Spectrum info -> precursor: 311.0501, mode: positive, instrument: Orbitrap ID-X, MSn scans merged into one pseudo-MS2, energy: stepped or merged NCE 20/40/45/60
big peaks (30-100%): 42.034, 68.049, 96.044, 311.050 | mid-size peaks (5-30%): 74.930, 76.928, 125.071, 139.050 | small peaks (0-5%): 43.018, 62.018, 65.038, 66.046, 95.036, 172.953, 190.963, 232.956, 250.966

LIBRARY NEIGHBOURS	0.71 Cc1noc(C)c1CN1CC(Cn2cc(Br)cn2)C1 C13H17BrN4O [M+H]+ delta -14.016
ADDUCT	[M+H]+
FORMULA	C12H15BrN4O
GROUPS	tertiary amine, pyrazole, aryl bromide
SMILES	Cc1cc(CN2CC(Cn3cc(Br)cn3)C2)on1
NAME	5-({3-[(4-bromo-1H-pyrazol-1-yl)methyl]azetidin-1-yl}methyl)-3-methyl-1,2-oxazole
